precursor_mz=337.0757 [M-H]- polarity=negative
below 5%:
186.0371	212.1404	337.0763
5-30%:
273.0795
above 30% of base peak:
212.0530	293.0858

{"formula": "C14H12F2N4O4", "fragments": "293.0858 C13H11F2N4O2-; 273.0795 C13H10FN4O2-; 212.0530 C10H8F2NO2-", "rdbe": "10", "name": "7-[3-(difluoromethoxy)benzoyl]-5H,6H,7H,8H-[1,2,4]triazolo[4,3-a]pyrazine-6-carboxylic acid", "smiles": "O=C(O)C1Cn2cnnc2CN1C(=O)c1cccc(OC(F)F)c1", "instrument": "Bruker timsTOF Pro 2", "collision_energy": "20 eV", "ccs": "170.7"}
